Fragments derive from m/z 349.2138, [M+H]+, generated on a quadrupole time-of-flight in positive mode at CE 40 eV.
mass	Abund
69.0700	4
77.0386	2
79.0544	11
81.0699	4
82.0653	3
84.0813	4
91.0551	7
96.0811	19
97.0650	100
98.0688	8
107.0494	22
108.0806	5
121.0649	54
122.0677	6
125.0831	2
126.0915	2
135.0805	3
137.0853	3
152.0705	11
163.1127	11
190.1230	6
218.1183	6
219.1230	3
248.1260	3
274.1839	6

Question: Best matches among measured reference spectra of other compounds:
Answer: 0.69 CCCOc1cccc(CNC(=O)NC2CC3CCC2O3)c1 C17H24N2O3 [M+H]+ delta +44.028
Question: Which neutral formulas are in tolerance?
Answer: C17H33FN2S2 (-1.1 ppm), C19H34ClFS (+3.3 ppm), C19H28N2O4 (+4.6 ppm), C15H30FN4O2P (-7.2 ppm); 33 CHNOPSFCl formulas within 10 ppm
Question: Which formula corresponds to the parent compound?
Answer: C19H28N2O4
Question: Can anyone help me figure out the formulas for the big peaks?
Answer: 163.1127 C11H15O+; 152.0705 C8H10NO2+; 121.0649 C8H9O+; 107.0494 C7H7O+; 97.0650 C6H9O+; 96.0811 C6H10N+; 91.0551 C7H7+; 79.0544 C6H7+
Question: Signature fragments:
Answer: 91.0551 = benzyl/tropylium
Question: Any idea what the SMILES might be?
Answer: CCC(C)c1ccccc1OCC(=O)NCC1(C(N)=O)CCOCC1
Question: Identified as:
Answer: 4-({2-[2-(butan-2-yl)phenoxy]acetamido}methyl)oxane-4-carboxamide
